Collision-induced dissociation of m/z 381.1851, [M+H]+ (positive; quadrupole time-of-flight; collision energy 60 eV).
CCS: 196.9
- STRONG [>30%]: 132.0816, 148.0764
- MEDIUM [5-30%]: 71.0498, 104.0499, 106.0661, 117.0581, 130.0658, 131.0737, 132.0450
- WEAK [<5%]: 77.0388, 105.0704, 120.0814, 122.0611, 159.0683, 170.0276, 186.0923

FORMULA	C19H28N2O4S
SMILES	CCN(CC)S(=O)(=O)c1ccc2c(c1)CCCN2C(=O)CC1CCCO1
